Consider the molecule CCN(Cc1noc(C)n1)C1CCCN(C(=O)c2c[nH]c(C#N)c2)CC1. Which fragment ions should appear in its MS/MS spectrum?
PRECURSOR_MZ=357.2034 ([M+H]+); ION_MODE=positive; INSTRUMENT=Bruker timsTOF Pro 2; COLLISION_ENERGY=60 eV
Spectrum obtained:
Big peaks (over 30%): 98.097 [C6H12N+], 119.024 [C6H3N2O+]. Mid-size peaks (5 to 30%): 91.029 [C5H3N2+], 112.113 [C7H14N+]. Small peaks (up to 5%): 79.055 [C6H7+], 84.081 [C5H10N+], 96.081 [C6H10N+].
